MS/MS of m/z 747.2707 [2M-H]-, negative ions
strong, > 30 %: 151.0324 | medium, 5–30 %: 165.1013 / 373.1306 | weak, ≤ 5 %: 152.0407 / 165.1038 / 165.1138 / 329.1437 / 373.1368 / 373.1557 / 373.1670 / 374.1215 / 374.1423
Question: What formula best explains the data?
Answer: C20H23ClN2O3
Question: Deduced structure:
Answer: Clc1ccc(C2CN(C(=O)c3cc(C)n(CC)c3C)CC2C(=O)O)cc1
Question: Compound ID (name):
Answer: (3S,4R)-4-(4-chlorophenyl)-1-(1-ethyl-2,5-dimethyl-1H-pyrrole-3-carbonyl)pyrrolidine-3-carboxylic acid
Question: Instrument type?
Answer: Bruker timsTOF Pro 2
Question: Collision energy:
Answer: 60 eV
Question: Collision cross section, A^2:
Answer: 273.3
